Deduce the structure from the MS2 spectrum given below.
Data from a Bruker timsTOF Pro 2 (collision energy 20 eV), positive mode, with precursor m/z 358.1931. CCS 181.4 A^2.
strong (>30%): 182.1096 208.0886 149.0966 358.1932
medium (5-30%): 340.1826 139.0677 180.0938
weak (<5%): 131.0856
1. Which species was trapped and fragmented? [M+H]+
2. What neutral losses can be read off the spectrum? H2O (water) to 340.1826
3. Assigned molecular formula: C20H24FN3O2
4. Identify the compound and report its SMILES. CC(c1ccccc1)C(C)(O)C(=O)N1CCN(c2ccc(F)cn2)CC1
